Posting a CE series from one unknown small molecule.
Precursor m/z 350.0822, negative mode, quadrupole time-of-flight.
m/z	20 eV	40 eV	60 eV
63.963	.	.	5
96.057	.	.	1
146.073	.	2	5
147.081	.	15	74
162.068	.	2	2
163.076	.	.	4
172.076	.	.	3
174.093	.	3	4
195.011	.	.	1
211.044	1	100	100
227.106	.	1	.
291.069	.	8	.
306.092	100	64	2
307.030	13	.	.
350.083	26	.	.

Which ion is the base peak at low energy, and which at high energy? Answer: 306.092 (C14H16N3O3S-) and 211.044 (C10H11O3S-), respectively.
What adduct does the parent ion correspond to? [M-H]-. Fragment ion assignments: 307.030 C12H9N3O5S-; 306.092 C14H16N3O3S-; 211.044 C10H11O3S-; 147.081 C10H11O-. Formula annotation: C15H17N3O5S. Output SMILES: Cn1ncc(NS(=O)(=O)c2ccc3c(c2)CC(C)(C)O3)c1C(=O)O.
